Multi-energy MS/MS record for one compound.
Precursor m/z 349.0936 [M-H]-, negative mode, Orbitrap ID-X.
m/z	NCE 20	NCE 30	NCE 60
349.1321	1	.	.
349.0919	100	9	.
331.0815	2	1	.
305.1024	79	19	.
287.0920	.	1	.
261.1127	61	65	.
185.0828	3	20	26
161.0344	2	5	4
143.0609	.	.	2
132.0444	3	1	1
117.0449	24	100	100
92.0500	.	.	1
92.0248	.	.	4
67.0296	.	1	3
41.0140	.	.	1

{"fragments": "305.1024 C17H13N4O2-; 261.1127 C16H13N4-; 185.0828 C10H9N4-", "formula": "C18H14N4O4", "smiles": "O=C(O)c1ccc(Nc2ccnc(Nc3cccc(C(=O)O)c3)n2)cc1"}
